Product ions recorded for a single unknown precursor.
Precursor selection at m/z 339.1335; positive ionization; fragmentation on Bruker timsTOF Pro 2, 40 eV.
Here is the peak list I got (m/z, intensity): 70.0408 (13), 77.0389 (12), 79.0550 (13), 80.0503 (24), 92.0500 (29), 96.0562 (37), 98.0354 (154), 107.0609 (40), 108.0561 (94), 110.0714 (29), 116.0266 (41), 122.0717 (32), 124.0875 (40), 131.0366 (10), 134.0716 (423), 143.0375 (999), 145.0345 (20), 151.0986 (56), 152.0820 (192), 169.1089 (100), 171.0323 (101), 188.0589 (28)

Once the [M+H]+ adduct is accounted for, M = 339.1335 - 1.0073 = 338.1262 Da.
71 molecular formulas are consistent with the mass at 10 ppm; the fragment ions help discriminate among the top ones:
C9H16F2N8O4 -0.1 ppm, 100%
C14H19ClN6O2 +1.2 ppm, 99%
C13H19N6O3P +1.8 ppm, 100%
Coverage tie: C14H19ClN6O2 and C9H16F2N8O4. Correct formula C14H19ClN6O2, mass error +1.2 ppm, RDBE 8.
Main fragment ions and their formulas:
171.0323 C7H8ClN2O+, loss of C7H12N4O
169.1089 C7H13N4O+, loss of C7H7ClN2O
152.0820 C7H10N3O+, loss of C7H10ClN3O
151.0986 C7H11N4+, loss of C7H9ClN2O2
143.0375 C6H8ClN2+, loss of C8H12N4O2
134.0716 C7H8N3+, loss of C7H12ClN3O2
124.0875 C6H10N3+, loss of C8H10ClN3O2
108.0561 C5H6N3+, loss of C9H14ClN3O2
98.0354 C3H4N3O+, loss of C11H16ClN3O
Likely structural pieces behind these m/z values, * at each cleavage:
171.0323 *C(=O)Cn1nc(C)c(Cl)c1C
169.1089 *NCC1CCC(c2ncn[nH]2)O1
152.0820 *CC1CCC(c2ncn[nH]2)O1
143.0375 *Cn1nc(C)c(Cl)c1C
Annotation: Cc1nn(CC(=O)NCC2CCC(c3ncn[nH]3)O2)c(C)c1Cl, C14H19ClN6O2
